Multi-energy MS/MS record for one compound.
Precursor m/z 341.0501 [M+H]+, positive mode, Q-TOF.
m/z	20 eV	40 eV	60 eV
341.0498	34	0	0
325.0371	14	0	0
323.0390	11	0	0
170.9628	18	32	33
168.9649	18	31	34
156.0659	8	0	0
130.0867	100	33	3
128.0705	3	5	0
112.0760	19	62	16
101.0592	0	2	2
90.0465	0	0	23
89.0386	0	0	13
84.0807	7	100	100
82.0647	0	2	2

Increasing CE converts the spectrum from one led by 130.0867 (C6H12NO2+) to one led by 84.0807 (C5H10N+).
Annotate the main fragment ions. 323.0390 C14H16BrN2O2+; 168.9649 C7H6Br+; 130.0867 C6H12NO2+; 112.0760 C6H10NO+; 90.0465 C7H6+; 89.0386 C7H5+; 84.0807 C5H10N+
Give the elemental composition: C14H17BrN2O3
Can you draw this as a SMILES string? N1(C(=O)NCc2ccccc2Br)CCCC(C(=O)O)C1
